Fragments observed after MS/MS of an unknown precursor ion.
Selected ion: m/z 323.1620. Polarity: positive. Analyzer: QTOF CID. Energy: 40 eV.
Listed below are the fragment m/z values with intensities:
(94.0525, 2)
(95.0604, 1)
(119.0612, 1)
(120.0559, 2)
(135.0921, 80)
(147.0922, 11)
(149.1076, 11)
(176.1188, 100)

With [M+H]+ as the ion type, we get M = 323.1620 - 1.0073 = 322.1547.
Formula: C17H18N6O, +1.6 ppm, RDBE 12 (one of 40 candidates at 10 ppm).
Product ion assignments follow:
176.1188 C10H14N3+, loss of C7H5N3O
149.1076 C9H13N2+, loss of C8H6N4O
147.0922 C9H11N2+, loss of C8H8N4O
135.0921 C8H11N2+, loss of C9H8N4O
Interpreted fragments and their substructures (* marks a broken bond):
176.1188 *CN1CCc2c(ncn2C2CC2)C1
149.1076 *CCc1c(C*)ncn1C1CC1
147.0922 *CCc1c(C*)ncn1C1CC1
Verdict: c1ccc(-c2noc(CN3CCc4c(ncn4C4CC4)C3)n2)nc1 (formula C17H18N6O).
